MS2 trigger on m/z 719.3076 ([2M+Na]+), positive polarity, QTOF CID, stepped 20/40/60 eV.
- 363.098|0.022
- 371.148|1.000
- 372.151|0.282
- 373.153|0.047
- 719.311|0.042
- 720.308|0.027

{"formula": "C20H20N4O2"}
